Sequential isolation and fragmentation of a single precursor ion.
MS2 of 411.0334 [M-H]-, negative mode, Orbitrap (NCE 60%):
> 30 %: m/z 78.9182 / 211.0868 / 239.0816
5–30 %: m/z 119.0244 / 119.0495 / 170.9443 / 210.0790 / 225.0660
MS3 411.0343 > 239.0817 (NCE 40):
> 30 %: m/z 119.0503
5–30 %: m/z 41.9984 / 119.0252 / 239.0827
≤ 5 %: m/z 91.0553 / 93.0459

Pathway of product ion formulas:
C20H16BrN2O3- -(C6H5BrO)-> C14H11N2O2-
1. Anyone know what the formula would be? C20H17BrN2O3
2. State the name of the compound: 3-[(2-bromophenoxy)methyl]-4-methoxy-N-(3-pyridinyl)benzamide
3. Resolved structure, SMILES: COc1ccc(C(=O)Nc2cccnc2)cc1COc1ccccc1Br
